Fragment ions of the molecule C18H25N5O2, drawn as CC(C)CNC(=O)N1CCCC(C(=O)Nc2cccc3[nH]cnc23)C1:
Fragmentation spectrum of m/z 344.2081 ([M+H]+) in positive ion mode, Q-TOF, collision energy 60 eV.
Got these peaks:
Peak m/z | int | annotation
----- | ----- | -----
134.0722 | 100 | C7H8N3+
84.0811 | 93 | C5H10N+
160.0513 | 61 | C8H6N3O+
146.0719 | 42 | C8H8N3+
132.0564 | 20 | C7H6N3+
184.0873 | 15 | C11H10N3+
144.0562 | 15 | C8H6N3+
112.0761 | 12 | C6H10NO+
117.0453 | 11 | C7H5N2+
118.0533 | 11 | C7H6N2+
227.1300 | 11 | C13H15N4+
172.0872 | 6 | C10H10N3+
Ion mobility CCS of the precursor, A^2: 182.9
